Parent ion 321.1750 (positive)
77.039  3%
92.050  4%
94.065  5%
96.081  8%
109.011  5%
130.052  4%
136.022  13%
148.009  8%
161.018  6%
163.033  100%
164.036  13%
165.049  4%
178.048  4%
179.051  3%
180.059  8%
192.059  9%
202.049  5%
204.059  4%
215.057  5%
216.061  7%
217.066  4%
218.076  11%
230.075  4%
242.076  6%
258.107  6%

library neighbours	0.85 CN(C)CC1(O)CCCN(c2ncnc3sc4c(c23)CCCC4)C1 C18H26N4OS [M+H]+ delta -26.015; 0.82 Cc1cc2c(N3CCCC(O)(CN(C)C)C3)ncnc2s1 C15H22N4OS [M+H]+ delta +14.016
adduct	[M+H]+
formula	C16H24N4OS
precursor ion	C16H25N4OS+
fragments	218.076 C11H12N3S+, 192.059 C9H10N3S+, 163.033 C8H7N2S+
rdbe	7
groups	alcohol, tertiary amine, piperidine, thiophene, pyrimidine
smiles	Cc1sc2ncnc(N3CCCC(O)(CN(C)C)C3)c2c1C
name	3-[(dimethylamino)methyl]-1-{5,6-dimethylthieno[2,3-d]pyrimidin-4-yl}piperidin-3-ol
instrument	Bruker timsTOF Pro 2
collision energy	60 eV
ccs	174.3
